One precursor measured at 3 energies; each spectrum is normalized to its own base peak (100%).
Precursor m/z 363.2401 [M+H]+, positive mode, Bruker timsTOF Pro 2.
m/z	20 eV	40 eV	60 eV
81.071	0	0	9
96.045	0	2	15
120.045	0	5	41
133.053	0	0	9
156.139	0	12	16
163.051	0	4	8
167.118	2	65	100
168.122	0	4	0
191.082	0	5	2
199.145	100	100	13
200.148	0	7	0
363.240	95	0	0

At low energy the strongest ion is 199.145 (C10H19N2O2+), but at high energy 167.118 (C9H15N2O+) outgrows it.
fragments: 199.145 C10H19N2O2+, 167.118 C9H15N2O+, 156.139 C9H18NO+, 120.045 C7H6NO+, 96.045 C5H6NO+
formula: C19H30N4O3
smiles: C(COC)N1CCC(CNC(=O)N2CCC(Oc3cccnc3)C2)CC1
